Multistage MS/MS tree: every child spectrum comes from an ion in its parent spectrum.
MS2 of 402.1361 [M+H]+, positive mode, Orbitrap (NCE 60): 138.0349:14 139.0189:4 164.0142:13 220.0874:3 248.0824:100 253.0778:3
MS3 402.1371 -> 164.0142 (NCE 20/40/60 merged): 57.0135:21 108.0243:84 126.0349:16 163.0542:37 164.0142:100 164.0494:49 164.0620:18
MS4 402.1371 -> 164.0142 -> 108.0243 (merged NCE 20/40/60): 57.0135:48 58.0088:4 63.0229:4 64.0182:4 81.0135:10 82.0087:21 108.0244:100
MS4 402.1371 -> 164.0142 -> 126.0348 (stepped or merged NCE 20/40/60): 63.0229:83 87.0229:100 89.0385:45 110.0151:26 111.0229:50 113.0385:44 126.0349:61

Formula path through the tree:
C22H17FN5O2+ -(C14H14N4)-> C8H3FNO2+ -(C2O2)-> C6H3FN+
Elemental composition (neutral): C22H16FN5O2. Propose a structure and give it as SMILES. c1cnccc1-c1nn(-c2ccccc2)cc1C(=O)Nc1ccc(F)c(C(N)=O)c1.
